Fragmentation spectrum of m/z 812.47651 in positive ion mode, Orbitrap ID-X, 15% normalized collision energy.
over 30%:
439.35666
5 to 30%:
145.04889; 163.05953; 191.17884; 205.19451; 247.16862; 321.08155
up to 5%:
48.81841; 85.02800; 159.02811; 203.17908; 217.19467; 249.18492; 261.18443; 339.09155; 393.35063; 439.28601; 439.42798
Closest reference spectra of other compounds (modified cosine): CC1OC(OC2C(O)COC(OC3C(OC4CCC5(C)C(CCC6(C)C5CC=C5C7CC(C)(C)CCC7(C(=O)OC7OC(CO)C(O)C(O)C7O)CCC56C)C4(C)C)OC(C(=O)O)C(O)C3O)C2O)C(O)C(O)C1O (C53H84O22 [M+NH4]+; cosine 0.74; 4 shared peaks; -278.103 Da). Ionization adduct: [M+NH4]+. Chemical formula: C42H66O14. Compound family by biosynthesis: Terpenoids; Triterpenoids. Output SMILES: CC1(C)CCC2(C(=O)O)CCC3(C)C(=CCC4C5(C)CCC(OC6OC(C(=O)O)C(O)C(O)C6OC6OC(CO)C(O)C(O)C6O)C(C)(C)C5CCC43C)C2C1. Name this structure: Zingibroside R1. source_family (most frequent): Araliaceae.
